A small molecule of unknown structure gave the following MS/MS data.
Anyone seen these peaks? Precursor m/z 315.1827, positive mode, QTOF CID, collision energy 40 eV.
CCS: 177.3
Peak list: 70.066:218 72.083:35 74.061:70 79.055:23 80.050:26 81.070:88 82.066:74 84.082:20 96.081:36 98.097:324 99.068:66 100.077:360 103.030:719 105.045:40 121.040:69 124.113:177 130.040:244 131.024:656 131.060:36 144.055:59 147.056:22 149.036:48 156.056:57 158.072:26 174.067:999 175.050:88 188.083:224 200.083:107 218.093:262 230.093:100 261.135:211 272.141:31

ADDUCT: [M+H]+
FORMULA: C17H22N4O2
SMILES: CN(CC1CC1)CC1CN(C(=O)c2ccc(C#N)cn2)CCO1
